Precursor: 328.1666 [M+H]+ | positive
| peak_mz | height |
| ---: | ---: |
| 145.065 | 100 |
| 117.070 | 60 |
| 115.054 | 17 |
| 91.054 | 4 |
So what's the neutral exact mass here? 327.1583
What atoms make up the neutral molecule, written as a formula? C18H21N3O3
Any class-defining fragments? 91.054 = benzyl/tropylium
Propose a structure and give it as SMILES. Cc1noc(C2C(C)OCCN2C(=O)c2cccc3c2CCC3)n1
Substance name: (2R,3S)-4-(2,3-dihydro-1H-indene-4-carbonyl)-2-methyl-3-(3-methyl-1,2,4-oxadiazol-5-yl)morpholine
Instrument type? Bruker timsTOF Pro 2
Energy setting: 40 eV
Collision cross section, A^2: 175.7
